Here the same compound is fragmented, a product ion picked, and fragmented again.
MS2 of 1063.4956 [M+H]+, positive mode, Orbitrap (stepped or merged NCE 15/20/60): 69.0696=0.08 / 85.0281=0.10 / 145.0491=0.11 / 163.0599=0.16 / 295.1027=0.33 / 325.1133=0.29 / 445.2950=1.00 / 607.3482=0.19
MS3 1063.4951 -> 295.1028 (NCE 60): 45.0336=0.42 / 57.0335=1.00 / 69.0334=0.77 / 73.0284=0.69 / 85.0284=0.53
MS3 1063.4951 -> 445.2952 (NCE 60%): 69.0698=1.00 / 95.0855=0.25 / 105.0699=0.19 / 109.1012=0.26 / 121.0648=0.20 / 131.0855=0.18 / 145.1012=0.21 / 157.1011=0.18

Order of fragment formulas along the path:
C50H79O24+ -(C23H38O19)-> C27H41O5+
Determine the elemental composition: C50H78O24
Natural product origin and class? Terpenoids > Steroids > Spirostane steroids
Proposed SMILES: CC1CCC2(OC1)OC1CC3C4CCC5CC(OC6OC(CO)C(OC7OC(CO)C(O)C(OC8OCC(O)C(O)C8O)C7OC7OC(CO)C(O)C(O)C7O)C(O)C6O)C(O)CC5(C)C4=CC(=O)C3(C)C1C2C
